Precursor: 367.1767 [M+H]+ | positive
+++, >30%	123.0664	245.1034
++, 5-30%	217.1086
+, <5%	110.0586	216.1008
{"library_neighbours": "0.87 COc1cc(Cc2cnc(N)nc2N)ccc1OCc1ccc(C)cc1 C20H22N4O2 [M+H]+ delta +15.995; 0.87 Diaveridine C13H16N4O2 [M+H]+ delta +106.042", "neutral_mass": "366.1692", "formula": "C20H22N4O3", "class": "Anisoles", "smiles": "COc1ccc(COc2ccc(Cc3cnc(N)nc3N)cc2OC)cc1", "instrument": "Orbitrap ID-X", "collision_energy": "60% (normalized)"}
